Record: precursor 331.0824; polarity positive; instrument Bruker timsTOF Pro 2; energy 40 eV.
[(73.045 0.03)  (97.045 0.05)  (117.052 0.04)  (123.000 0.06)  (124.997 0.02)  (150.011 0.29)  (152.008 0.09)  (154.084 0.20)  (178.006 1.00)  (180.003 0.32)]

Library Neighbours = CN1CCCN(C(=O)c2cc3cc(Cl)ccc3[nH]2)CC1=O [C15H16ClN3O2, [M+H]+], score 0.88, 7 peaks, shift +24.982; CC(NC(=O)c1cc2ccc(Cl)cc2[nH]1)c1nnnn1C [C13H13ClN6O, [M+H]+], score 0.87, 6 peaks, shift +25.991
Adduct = [M+H]+
Neutral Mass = 330.0747
Candidate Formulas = C14H15FO8 (+0.1 ppm), C15H14ClF3N2O (+1.4 ppm), C8H16F5N2O4P (-5.0 ppm), C11H21ClFN2O2PS (+5.2 ppm), C13H16FN2O5P (-9.0 ppm); 84 CHNOPSFCl formulas within 10 ppm
Formula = C15H14ClF3N2O
Precursor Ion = C15H15ClF3N2O+
Smiles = O=C(c1[nH]c2ccccc2c1Cl)N1CC(CCC(F)(F)F)C1
